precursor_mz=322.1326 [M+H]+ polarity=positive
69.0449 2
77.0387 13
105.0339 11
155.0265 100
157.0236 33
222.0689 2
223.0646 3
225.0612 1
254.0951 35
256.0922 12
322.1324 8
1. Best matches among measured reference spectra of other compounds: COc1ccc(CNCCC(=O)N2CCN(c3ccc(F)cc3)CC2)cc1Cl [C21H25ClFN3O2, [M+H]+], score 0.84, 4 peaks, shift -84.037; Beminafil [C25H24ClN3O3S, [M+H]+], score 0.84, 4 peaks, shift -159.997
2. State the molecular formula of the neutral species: C16H20ClN3O2
3. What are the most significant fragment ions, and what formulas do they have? 254.0951 C13H17ClNO2+, 155.0265 C8H8ClO+, 105.0339 C7H5O+, 77.0387 C6H5+
4. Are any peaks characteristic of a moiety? 77.0387 = phenyl
5. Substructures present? methoxy; tertiary amine; benzene ring; pyrrolidine; imidazole; aryl chloride
6. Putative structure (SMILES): COc1ccc(CN2CC(OC)CC2c2ncc[nH]2)cc1Cl
7. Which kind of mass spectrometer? Bruker timsTOF Pro 2
8. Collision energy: 20/40/60 eV combined
9. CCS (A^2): 168.2
